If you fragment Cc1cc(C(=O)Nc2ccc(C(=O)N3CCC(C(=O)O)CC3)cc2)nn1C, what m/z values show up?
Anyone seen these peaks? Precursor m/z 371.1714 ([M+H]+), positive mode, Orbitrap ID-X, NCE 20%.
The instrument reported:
120.0444 , 26 = C7H6NO+
123.0555 , 10 = C6H7N2O+
141.0659 , 63
231.1132 , 3 = C13H15N2O2+
242.0928 , 100 = C13H12N3O2+
371.1716 , 21 = C19H23N4O4+
